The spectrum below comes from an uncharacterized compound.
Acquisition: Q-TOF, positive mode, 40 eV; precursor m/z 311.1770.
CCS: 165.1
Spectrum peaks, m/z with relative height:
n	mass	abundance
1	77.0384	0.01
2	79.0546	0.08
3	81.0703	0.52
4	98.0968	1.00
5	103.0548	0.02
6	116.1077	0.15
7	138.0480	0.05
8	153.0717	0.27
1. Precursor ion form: [M+H]+
2. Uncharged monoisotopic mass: 310.1693
3. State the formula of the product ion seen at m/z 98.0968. C6H12N+
4. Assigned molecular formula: C16H23FN2O3
5. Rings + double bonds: 6
6. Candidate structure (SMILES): COc1cc(CCNC(=O)NC2CCCCC2O)ccc1F
7. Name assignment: 3-[2-(4-fluoro-3-methoxyphenyl)ethyl]-1-(2-hydroxycyclohexyl)urea
